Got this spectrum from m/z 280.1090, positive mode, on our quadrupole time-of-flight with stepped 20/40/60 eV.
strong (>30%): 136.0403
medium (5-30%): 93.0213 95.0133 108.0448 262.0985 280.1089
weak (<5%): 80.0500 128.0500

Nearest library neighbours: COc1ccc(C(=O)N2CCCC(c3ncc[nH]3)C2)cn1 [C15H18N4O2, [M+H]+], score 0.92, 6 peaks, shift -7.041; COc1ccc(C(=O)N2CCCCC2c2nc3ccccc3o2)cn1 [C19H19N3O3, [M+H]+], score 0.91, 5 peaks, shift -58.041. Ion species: [M+H]+. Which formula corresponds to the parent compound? C16H13N3O2. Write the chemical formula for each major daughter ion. 262.0985 C16H12N3O+; 136.0403 C7H6NO2+; 108.0448 C6H6NO+; 93.0213 C5H3NO+. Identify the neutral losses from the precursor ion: H2O (water) to 262.0985. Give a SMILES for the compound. COc1ccc(C(=O)Nc2cccc3cccnc23)cn1.
